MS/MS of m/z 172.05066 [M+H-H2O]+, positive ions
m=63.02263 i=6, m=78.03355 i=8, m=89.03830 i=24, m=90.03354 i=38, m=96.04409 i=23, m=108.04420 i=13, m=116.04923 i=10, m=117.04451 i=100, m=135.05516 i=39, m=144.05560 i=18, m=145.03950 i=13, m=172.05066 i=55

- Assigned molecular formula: C9H7N3O2
- Major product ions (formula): 144.05560 C8H6N3+; 96.04409 C5H6NO+; 90.03354 C6H4N+
- From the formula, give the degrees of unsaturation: 8
- Connectivity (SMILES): c1(-n2cccn2)ncccc1C(=O)O
- Instrument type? Orbitrap ID-X
- Collision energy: 45% (normalized)
